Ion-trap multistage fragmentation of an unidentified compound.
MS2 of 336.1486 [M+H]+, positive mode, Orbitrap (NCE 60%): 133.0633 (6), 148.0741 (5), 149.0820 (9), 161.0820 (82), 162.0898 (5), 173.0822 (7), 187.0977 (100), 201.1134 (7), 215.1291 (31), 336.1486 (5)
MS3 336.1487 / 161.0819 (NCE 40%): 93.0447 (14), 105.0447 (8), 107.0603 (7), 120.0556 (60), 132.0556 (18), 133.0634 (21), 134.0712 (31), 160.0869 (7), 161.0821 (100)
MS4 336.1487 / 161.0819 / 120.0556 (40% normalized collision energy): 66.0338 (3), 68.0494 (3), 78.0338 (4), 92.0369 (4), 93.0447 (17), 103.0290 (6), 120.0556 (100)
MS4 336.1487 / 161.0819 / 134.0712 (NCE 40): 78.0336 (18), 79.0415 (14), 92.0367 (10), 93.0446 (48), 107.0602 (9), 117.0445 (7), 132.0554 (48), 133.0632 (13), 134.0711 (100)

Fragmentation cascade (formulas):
C15H22N5O2S+, minus C7H13NO2S gives C8H9N4+, minus C2H3N gives C6H6N3+
C15H22N5O2S+, minus C7H13NO2S gives C8H9N4+, minus CHN gives C7H8N3+
- Which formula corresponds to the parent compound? C15H21N5O2S
- Propose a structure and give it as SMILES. Cn1c(N2CCCC(NS(=O)(=O)C3CC3)C2)nc2cccnc21
- Identify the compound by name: N-(1-{3-methyl-3H-imidazo[4,5-b]pyridin-2-yl}piperidin-3-yl)cyclopropanesulfonamide
